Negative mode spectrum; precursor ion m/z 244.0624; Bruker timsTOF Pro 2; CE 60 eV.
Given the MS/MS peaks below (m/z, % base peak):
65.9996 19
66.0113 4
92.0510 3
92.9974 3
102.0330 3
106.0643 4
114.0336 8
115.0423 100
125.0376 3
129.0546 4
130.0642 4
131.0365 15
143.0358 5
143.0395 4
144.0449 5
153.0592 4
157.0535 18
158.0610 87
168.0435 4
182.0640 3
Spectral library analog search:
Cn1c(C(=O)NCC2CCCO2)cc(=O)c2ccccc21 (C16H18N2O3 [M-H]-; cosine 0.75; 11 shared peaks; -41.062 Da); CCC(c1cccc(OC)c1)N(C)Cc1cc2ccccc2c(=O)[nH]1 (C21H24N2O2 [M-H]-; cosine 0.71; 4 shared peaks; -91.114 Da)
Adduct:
[M-H]-
Uncharged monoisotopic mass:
245.0688
Write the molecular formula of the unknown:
C13H11NO4
Major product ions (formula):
158.0610 C10H8NO-; 157.0535 C10H7NO-; 115.0423 C8H5N-
Structure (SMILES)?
CN(C(=O)c1ccco1)c1ccccc1C(=O)O
